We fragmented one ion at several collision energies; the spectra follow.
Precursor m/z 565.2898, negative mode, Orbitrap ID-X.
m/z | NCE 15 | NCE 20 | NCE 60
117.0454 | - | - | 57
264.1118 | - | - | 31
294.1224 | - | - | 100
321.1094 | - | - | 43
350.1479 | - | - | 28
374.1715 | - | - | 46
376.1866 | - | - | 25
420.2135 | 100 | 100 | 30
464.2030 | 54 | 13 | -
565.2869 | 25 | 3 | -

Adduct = [M-H]-
Fragments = 464.2030 C23H26N7O4-; 420.2135 C22H26N7O2-; 321.1094 C16H13N6O2-; 117.0454 C7H5N2-
Formula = C28H38N8O5
Smiles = CC1CN(C(=O)Nc2ccc(-c3nc(N4CCOCC4)c4cnn(CCCCCCC(=O)NO)c4n3)cc2)CCO1
Name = HDACs/mTOR Inhibitor 1
